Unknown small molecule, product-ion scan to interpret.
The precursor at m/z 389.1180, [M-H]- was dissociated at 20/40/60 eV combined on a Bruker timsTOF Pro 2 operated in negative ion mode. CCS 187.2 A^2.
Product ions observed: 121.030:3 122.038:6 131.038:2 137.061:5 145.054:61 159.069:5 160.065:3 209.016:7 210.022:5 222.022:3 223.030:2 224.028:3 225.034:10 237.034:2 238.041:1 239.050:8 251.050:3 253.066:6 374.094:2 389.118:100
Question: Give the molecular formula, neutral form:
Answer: C19H22N2O5S
Question: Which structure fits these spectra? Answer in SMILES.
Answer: COc1ccc(CCNS(=O)(=O)c2ccc3c(c2)CC(=O)N3C)cc1OC
